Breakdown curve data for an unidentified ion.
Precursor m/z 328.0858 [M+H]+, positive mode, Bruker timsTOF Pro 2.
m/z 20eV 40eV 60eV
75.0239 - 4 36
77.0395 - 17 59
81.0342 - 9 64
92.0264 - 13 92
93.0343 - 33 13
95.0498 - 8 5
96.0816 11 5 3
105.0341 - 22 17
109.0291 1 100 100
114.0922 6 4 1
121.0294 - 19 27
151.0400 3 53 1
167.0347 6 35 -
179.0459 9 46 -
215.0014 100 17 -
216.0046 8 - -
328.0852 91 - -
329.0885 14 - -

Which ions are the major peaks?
215.0014 C8H7O5S+; 151.0400 C8H7O3+; 121.0294 C7H5O2+; 105.0341 C7H5O+; 96.0816 C6H10N+; 93.0343 C6H5O+; 92.0264 C6H4O+; 81.0342 C5H5O+
Molecular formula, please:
C14H17NO6S
Output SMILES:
O=C(O)COc1ccc(S(=O)(=O)N2CCC23CCOC3)cc1
